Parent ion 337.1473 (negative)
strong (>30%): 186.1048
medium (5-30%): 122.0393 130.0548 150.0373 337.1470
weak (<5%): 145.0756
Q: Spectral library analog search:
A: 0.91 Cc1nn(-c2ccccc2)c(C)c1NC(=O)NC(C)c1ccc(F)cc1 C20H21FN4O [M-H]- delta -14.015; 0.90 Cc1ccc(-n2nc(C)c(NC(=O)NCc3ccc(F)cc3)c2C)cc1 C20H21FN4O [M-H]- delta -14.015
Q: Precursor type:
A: [M-H]-
Q: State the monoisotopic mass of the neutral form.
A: 338.1543
Q: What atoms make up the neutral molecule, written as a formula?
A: C19H19FN4O
Q: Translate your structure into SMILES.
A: n1c(C)c(NC(=O)NCc2ccc(F)cc2)c(C)n1-c1ccccc1
Q: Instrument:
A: Bruker timsTOF Pro 2
Q: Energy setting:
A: 20 eV
Q: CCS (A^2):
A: 189.0
